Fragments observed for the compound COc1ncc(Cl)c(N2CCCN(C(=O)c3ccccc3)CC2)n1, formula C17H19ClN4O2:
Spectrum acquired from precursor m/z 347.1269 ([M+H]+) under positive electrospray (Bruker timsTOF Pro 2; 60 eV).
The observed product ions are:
Product m/z:
77.0389 105.0343 143.0014 172.0282 158.0125
Int.:
100 94 7 5 2
CCS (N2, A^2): 171.7
